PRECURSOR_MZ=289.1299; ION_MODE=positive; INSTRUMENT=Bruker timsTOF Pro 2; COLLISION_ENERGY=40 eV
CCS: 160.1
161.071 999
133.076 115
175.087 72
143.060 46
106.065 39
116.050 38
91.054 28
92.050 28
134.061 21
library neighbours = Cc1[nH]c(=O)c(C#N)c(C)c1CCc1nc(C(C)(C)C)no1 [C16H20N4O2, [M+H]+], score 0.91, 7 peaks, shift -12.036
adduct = [M+H]+
candidate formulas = C14H16N4O3 (+1.3 ppm), C12H21N2O4P (-4.4 ppm), C8H17N8O2P (+4.9 ppm), C9H16F4N4O2 (+5.8 ppm), C9H22F2N4S2 (-9.6 ppm); 29 CHNOPSFCl formulas within 10 ppm
formula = C14H16N4O3
precursor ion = C14H17N4O3+
fragments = 175.087 C10H11N2O+; 161.071 C9H9N2O+; 143.060 C9H7N2+; 133.076 C8H9N2+; 116.050 C8H6N+; 106.065 C7H8N+
rdbe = 9
smiles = COCc1noc(CCc2c(C)[nH]c(=O)c(C#N)c2C)n1
